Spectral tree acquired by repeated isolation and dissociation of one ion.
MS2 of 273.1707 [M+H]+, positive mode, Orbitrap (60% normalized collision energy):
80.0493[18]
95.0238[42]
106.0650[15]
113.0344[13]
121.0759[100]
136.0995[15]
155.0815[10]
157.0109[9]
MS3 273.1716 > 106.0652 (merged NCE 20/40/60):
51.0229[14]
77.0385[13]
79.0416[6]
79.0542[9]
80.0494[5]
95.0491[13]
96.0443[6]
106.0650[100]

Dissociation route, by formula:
C15H21N4O+ -(C8H13N3O)-> C7H8N+
Top-ranked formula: C15H20N4O
Deduced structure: c1cnccc1C(C)N(C)C(=O)c1ccn(C(C)C)n1
